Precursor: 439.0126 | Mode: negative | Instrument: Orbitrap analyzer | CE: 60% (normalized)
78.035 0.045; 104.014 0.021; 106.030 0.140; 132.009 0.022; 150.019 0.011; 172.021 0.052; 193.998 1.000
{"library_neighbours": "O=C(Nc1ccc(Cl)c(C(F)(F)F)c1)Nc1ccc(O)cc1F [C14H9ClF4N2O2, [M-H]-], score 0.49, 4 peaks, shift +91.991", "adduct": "[M+HCOO]-", "formula": "C15H8ClF5N2O3", "fragments": "193.998 C7H4ClF3N-, 172.021 C7H4F2NO2-, 106.030 C6H4NO-", "smiles": "O=C(Nc1ccc2c(c1)OC(F)(F)O2)Nc1ccc(Cl)c(C(F)(F)F)c1"}
